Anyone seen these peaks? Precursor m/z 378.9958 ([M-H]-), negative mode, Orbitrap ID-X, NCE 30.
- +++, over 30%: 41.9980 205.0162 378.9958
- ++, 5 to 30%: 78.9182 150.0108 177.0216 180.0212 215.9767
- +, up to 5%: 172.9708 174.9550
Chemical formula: C15H14BrClN4O. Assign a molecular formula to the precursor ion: C15H13BrClN4O-. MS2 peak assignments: 215.9767 C6H7BrN3O-, 205.0162 C10H6ClN2O-, 172.9708 C5H6BrN2-, 150.0108 C8H5ClN-, 78.9182 Br-, 41.9980 CNO-. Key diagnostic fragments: 78.9182 = bromide, 41.9980 = cyanate. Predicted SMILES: Cc1c(Br)c(C(=O)NCc2cc3cc(Cl)ccc3[nH]2)nn1C.
